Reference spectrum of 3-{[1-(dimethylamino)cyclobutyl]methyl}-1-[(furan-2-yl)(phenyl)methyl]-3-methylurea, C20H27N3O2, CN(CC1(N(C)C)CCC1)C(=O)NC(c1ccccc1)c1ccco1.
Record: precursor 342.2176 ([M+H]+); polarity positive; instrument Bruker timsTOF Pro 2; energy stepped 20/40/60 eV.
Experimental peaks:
84.081:12 [C5H10N+]  98.097:5 [C6H12N+]  112.113:40 [C7H14N+]  115.055:3  127.055:12 [C10H7+]  128.063:31 [C10H8+]  129.071:19 [C10H9+]  143.155:54 [C8H19N2+]  157.066:100 [C11H9O+]  169.134:3 [C9H17N2O+]  342.218:16 [C20H28N3O2+]
Collision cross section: 185.0
